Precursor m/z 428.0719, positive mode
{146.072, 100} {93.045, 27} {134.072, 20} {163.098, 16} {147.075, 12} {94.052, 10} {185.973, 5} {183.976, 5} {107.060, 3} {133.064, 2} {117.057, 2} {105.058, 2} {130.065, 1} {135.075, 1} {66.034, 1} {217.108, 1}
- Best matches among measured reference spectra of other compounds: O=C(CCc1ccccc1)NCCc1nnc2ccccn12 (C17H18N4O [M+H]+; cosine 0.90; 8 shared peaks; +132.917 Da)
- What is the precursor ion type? [M+H]+
- Composition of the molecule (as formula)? C19H18BrN5O2
- Main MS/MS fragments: 146.072 C8H8N3+; 134.072 C7H8N3+; 93.045 C5H5N2+
- Annotated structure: O=C(NCCc1nnc2ccccn12)C1CC(=O)N(c2ccc(Br)cc2)C1
- Instrument: Bruker timsTOF Pro 2
- Which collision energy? 60 eV
- CCS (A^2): 181.6
